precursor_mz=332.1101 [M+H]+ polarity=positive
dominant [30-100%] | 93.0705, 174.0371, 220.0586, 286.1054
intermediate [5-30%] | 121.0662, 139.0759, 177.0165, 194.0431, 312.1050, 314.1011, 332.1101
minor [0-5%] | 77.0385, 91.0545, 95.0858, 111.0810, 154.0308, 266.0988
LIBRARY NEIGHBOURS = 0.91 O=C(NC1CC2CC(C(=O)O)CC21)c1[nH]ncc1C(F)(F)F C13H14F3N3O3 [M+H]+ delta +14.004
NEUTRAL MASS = 331.1031
FORMULA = C15H16F3NO4
NEUTRAL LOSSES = CH2O2 (formic acid (or H2O + CO)) to 286.1054
GROUPS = carboxylic acid; amide; furan; trifluoromethyl
SMILES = Cc1occ(C(F)(F)F)c1C(=O)NC1CC2CC(C(=O)O)CC21
NAME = rac-(1R,5R,6S)-6-[2-methyl-4-(trifluoromethyl)furan-3-amido]bicyclo[3.2.0]heptane-3-carboxylic acid
INSTRUMENT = Bruker timsTOF Pro 2
COLLISION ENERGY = 20 eV
CCS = 169.0
